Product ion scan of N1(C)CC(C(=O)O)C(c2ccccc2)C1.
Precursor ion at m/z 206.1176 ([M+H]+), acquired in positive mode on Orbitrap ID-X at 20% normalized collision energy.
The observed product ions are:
206.1178	999	C12H16NO2+
188.1071	500	C12H14NO+
145.0649	146	C10H9O+
129.0699	45	C10H9+
44.0495	80	C2H6N+
